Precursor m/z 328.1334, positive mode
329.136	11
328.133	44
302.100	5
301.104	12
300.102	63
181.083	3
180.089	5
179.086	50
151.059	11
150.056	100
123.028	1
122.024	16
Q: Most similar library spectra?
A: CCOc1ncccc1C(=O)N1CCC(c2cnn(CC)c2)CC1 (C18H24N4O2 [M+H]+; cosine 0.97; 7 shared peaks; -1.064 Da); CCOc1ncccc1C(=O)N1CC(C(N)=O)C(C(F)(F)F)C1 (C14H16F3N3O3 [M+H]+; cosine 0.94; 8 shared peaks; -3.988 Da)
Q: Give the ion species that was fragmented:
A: [M+H]+
Q: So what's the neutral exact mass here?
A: 327.1253
Q: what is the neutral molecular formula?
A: C14H21N3O4S
Q: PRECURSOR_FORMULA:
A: C14H22N3O4S+
Q: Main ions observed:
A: 300.102 C12H18N3O4S+, 150.056 C8H8NO2+, 122.024 C6H4NO2+
Q: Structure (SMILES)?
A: CCOc1ncccc1C(=O)N1CCCN(S(C)(=O)=O)CC1
Q: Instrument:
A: Bruker timsTOF Pro 2
Q: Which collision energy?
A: 20 eV
Q: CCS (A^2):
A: 167.3
